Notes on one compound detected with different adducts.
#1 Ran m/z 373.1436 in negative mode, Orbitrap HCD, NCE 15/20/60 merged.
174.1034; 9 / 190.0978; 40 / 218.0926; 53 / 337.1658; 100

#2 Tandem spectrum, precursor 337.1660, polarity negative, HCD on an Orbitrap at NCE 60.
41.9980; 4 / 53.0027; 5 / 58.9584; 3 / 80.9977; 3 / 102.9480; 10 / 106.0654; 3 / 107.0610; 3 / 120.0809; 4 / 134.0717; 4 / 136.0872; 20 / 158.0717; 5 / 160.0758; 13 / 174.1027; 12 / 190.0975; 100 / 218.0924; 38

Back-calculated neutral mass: 338.1742 from 373.1436 as [M+Cl]-; 338.1733 from 337.1660 as [M-H]-.
1. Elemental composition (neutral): C19H22N4O2
2. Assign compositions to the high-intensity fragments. from the [M+Cl]- precursor, 337.1658 C19H21N4O2-; 218.0926 C11H12N3O2-; 190.0978 C10H12N3O-; 174.1034 C10H12N3-
3. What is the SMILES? Cc1ccc(N2CC(C(=O)Nc3c4c(nn3C)CCC4)CC2=O)cc1
